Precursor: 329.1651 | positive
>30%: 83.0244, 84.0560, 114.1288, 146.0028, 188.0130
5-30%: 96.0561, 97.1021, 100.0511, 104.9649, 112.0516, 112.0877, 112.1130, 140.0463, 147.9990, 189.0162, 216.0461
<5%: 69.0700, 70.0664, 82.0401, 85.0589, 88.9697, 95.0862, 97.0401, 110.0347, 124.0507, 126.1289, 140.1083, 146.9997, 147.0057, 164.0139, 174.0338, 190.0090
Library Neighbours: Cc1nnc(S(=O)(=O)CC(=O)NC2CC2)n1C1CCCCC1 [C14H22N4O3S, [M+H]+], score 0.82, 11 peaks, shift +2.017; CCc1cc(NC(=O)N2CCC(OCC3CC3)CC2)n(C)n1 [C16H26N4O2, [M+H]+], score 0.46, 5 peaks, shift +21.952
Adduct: [M+H]+
Neutral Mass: 328.1569
Formula: C14H24N4O3S
Smiles: CCn1c(C)nnc1S(=O)(=O)CC(=O)N1C(C)CCCC1C
Instrument: Bruker timsTOF Pro 2
Collision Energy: 60 eV
Ccs: 174.7
